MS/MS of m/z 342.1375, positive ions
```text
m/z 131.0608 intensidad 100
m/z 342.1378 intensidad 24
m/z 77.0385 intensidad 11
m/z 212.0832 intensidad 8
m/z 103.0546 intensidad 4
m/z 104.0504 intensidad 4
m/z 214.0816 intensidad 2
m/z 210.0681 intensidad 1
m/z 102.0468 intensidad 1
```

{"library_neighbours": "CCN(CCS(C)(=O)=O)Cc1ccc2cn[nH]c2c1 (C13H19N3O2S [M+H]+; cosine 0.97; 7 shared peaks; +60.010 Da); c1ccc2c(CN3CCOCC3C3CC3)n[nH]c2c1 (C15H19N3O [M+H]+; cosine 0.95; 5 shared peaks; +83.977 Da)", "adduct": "[M+H]+", "candidate_formulas": "C19H20ClN3O (+2.2 ppm), C13H27NO5S2 (-8.3 ppm), C12H19N7O3S (+9.4 ppm); 53 CHNOPSFCl formulas within 10 ppm", "formula": "C19H20ClN3O", "rdbe": "11", "smiles": "OCC1CN(Cc2ccc3cn[nH]c3c2)CC1c1ccc(Cl)cc1", "instrument": "Bruker timsTOF Pro 2", "collision_energy": "stepped 20/40/60 eV", "ccs": "187.0"}
